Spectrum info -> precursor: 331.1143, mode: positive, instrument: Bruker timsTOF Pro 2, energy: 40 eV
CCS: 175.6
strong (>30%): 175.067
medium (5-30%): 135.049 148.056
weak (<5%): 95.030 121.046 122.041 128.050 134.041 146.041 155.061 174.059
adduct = [M+H]+
formula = C15H15FN6S
groups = aniline nitrogen; thioether; benzene ring; pyrazole; aryl fluoride
smiles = C=CCn1c(N)nnc1SCc1ccn(-c2ccc(F)cc2)n1
